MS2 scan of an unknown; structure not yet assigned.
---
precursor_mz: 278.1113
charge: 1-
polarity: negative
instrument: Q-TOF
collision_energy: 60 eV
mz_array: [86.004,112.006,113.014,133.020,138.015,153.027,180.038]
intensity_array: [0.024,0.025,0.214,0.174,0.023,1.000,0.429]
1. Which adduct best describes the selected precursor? [M-H]-
2. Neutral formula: C14H15F2N3O
3. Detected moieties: alcohol; benzene ring; aryl fluoride
4. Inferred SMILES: OC1CCCC1CNc1cnc2cc(F)c(F)cc2n1
